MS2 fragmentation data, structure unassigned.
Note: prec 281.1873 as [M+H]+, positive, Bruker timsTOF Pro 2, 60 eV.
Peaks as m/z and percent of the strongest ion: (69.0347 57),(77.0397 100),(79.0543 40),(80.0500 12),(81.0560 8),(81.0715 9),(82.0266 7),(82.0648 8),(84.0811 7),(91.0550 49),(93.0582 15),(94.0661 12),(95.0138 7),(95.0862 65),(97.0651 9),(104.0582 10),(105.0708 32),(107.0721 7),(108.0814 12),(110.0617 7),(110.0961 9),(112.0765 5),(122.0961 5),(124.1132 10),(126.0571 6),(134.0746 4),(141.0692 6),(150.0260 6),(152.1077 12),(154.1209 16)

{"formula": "C15H24N2O3", "groups": "amide, pyrrolidine", "smiles": "CNC(=O)C1(C(=O)N2CCC3(CCOCC3)C2C)CC1"}
